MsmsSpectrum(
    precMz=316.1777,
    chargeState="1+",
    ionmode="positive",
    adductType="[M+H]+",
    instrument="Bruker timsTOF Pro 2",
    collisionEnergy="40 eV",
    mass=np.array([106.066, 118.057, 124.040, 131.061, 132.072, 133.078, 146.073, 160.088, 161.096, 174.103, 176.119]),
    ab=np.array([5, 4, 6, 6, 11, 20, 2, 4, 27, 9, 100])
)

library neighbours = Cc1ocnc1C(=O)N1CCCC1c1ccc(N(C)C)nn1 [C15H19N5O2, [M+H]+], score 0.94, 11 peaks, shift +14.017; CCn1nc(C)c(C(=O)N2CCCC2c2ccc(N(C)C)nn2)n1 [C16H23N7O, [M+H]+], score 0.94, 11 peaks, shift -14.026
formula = C16H21N5O2
rdbe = 9
name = 6-[1-(2,5-dimethyl-1,3-oxazole-4-carbonyl)pyrrolidin-2-yl]-N,N-dimethylpyridazin-3-amine
smiles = c1cc(C2CCCN2C(=O)c2nc(C)oc2C)nnc1N(C)C
